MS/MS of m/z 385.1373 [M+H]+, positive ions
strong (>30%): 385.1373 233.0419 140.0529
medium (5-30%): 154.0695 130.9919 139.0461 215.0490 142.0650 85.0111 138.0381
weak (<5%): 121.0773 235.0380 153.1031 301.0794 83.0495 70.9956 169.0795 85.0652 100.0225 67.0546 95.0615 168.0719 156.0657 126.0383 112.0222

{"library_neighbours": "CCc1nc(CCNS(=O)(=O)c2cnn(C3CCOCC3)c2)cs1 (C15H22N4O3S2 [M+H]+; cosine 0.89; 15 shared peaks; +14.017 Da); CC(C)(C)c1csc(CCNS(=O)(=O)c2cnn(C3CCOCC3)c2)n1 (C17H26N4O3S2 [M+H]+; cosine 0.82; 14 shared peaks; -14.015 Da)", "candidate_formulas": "C12H21FN4O9 (+2.0 ppm), C16H24N4O3S2 (+2.7 ppm), C16H27ClF2N2S2 (+7.3 ppm), C14H21F4N4O2P (-9.9 ppm); 133 CHNOPSFCl formulas within 10 ppm", "formula": "C16H24N4O3S2", "groups": "sulfonamide; pyrazole; thiazole", "smiles": "CC(C)c1nc(CCNS(=O)(=O)c2cnn(C3CCOCC3)c2)cs1", "instrument": "Bruker timsTOF Pro 2", "collision_energy": "stepped 20/40/60 eV", "ccs": "194.0"}
